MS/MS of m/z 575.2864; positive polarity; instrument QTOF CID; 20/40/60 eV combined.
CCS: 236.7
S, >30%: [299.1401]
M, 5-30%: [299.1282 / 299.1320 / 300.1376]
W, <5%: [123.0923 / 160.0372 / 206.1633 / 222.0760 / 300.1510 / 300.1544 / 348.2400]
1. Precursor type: [2M+Na]+
2. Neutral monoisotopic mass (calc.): 276.1474
3. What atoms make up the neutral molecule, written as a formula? C15H20N2O3
4. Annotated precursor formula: C30H40N4NaO6+
5. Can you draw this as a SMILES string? OC(=O)CN(C(=O)Cc1cccnc1)C1CCCCC1
